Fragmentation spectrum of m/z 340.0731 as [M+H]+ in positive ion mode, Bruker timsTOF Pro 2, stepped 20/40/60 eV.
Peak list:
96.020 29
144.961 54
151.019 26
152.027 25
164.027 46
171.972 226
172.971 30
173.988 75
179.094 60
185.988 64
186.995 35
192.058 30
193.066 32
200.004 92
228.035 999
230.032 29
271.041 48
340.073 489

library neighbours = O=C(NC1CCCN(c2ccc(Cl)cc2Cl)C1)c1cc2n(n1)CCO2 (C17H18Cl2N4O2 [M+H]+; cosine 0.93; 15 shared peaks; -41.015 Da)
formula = C14H15Cl2N5O
smiles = O=C(NC1CCCN(c2ccc(Cl)cc2Cl)C1)c1nc[nH]n1
